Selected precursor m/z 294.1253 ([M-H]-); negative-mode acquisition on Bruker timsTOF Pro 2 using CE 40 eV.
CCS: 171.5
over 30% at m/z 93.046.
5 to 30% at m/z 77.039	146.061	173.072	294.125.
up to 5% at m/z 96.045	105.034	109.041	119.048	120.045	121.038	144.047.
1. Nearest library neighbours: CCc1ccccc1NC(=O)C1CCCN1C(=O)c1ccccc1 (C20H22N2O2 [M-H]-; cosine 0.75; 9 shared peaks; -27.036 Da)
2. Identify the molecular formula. C17H17N3O2
3. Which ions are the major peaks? 173.072 C10H9N2O-, 146.061 C9H8NO-, 93.046 C5H5N2-
4. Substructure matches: amide; benzene ring; pyridine; pyrrolidine
5. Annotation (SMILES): O=C(Nc1ccncc1)C1CCCN1C(=O)c1ccccc1
